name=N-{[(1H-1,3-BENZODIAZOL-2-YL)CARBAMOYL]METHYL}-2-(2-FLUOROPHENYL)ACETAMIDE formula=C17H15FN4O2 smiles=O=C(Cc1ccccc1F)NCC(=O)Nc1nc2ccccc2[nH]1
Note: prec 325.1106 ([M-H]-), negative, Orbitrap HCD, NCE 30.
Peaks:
**intense, over 30%** 189.0773
**moderate, 5 to 30%** 132.0561 / 192.0459
